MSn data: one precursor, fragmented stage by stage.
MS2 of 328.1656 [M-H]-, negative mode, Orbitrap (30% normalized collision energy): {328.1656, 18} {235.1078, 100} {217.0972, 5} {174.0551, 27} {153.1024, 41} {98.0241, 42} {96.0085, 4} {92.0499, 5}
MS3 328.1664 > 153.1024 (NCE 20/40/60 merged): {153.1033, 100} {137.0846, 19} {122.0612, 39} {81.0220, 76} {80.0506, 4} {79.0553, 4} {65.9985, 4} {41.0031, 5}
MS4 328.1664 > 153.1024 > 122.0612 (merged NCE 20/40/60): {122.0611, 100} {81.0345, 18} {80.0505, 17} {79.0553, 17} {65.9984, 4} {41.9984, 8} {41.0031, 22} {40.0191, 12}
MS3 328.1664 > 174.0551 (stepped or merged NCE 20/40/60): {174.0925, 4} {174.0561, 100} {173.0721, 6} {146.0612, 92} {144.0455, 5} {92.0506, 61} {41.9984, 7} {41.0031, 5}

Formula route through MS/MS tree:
C18H22N3O3- -(C10H9NO2)-> C8H13N2O- -(CH5N)-> C7H8NO-
C18H22N3O3- -(C8H14N2O)-> C10H8NO2-
Question: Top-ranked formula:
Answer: C18H23N3O3
Question: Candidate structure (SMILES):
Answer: CC1(C)CC(=O)CC(=NNC(=O)CCC(=O)Nc2ccccc2)C1
